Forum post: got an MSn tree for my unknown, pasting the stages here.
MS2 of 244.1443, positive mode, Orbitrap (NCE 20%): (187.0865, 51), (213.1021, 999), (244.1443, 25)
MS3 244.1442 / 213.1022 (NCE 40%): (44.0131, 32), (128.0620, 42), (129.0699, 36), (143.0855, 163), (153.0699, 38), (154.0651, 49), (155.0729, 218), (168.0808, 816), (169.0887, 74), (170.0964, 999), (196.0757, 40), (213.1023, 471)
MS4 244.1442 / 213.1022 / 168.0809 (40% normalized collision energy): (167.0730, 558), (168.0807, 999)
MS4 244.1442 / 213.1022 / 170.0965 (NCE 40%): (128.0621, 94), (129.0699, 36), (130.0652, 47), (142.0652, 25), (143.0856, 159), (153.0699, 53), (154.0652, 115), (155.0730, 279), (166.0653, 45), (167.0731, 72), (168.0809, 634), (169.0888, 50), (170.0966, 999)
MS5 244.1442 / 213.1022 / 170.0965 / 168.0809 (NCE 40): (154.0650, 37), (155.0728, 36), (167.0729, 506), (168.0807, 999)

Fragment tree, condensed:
C14H18N3O+, minus CH5N gives C13H13N2O+, minus CH3NO gives C12H10N+
C14H18N3O+, minus CH5N gives C13H13N2O+, minus CHNO gives C12H12N+, minus H2 gives C12H10N+
Adduct: [M+H]+
Formula: C14H17N3O
Smiles: CNC1CCc2[nH]c3ccc(C(N)=O)cc3c2C1
Name: Frovatriptan
